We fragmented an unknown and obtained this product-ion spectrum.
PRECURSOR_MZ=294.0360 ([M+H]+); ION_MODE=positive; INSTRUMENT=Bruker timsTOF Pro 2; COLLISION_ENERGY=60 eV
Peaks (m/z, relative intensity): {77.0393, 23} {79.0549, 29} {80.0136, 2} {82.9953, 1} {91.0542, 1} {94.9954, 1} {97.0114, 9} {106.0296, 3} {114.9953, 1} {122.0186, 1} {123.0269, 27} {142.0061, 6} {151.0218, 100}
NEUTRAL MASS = 293.0277
PRECURSOR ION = C14H13ClNO2S+
FRAGMENTS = 151.0218 C8H7OS+, 123.0269 C7H7S+, 77.0393 C6H5+
DIAGNOSTIC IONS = 77.0393 = phenyl
FORMULA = C14H12ClNO2S
RDBE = 9
GROUPS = amide, phenol, benzene ring, thiophene, aryl chloride
SMILES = c1c(NC(=O)c2cc3c(s2)CCC3)ccc(O)c1Cl
